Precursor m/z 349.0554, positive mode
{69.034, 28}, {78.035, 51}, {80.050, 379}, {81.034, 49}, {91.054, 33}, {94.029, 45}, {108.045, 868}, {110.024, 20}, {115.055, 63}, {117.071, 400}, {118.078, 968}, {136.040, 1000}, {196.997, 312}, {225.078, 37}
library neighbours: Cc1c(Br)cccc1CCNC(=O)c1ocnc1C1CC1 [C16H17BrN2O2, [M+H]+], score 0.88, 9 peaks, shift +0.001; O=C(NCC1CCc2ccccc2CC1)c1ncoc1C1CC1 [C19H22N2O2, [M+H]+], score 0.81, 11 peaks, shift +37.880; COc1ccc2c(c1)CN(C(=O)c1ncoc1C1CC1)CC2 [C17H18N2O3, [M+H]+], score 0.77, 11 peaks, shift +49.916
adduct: [M+H]+
formula: C16H17BrN2O2
fragments: 136.040 C7H6NO2+; 118.078 C9H10+; 117.071 C9H9+; 108.045 C6H6NO+; 80.050 C5H6N+
diagnostic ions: 91.054 = benzyl/tropylium
smiles: Brc1cccc(CCNC(=O)c2ncoc2C2CC2)c1C
instrument: Bruker timsTOF Pro 2
collision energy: 40 eV
ccs: 165.6
